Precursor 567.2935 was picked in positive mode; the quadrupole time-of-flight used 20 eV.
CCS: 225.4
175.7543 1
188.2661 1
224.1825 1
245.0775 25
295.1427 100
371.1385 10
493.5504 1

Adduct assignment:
[2M+Na]+
Q: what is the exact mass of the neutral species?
272.1525
Chemical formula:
C16H20N2O2
Write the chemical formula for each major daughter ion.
295.1427 C16H20N2NaO2+
